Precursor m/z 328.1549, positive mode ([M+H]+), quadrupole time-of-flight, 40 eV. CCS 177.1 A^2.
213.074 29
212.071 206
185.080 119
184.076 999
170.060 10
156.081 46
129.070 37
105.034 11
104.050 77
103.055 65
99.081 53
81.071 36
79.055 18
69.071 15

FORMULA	C19H21NO4
FRAGMENTS	212.071 C13H10NO2+, 184.076 C12H10NO+, 99.081 C6H11O+
SMILES	c1(C(=O)OC(C)C2CCOC2)nc(-c2ccccc2)oc1C1CC1
